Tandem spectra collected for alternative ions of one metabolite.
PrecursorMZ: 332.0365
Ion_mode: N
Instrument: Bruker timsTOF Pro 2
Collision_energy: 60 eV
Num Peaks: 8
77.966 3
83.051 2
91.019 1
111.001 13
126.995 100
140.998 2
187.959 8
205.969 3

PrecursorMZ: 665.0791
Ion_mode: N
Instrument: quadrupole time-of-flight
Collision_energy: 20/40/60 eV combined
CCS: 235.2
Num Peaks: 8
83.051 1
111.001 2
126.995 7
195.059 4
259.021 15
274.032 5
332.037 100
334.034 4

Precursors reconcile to 333.0438 from 332.0365 as [M-H]-, 333.0432 from 665.0791 as [2M-H]-.
formula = C13H16ClNO5S
fragments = from the [2M-H]- precursor, 332.037 C13H15ClNO5S-, 274.032 C11H13ClNO3S-, 195.059 C11H12ClO-, 126.995 C6H4ClO-
smiles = O=C(O)CNS(=O)(=O)c1cc(Cl)ccc1OCC1CCC1
